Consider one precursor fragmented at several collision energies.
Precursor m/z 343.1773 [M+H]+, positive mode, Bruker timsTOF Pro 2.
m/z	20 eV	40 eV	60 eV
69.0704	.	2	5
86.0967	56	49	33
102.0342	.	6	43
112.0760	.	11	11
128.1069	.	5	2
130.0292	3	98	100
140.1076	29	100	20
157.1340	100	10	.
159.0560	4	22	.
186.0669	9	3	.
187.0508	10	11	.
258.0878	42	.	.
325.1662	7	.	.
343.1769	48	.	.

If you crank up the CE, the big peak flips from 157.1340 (C8H17N2O+) to 130.0292 (C8H4NO+).
Question: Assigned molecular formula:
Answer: C18H22N4O3
Question: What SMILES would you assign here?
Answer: N#Cc1ccc(C(=O)NCC(=O)NCCC(=O)N2CCCCC2)cc1
Question: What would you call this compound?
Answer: 2-[(4-cyanophenyl)formamido]-N-[3-oxo-3-(piperidin-1-yl)propyl]acetamide
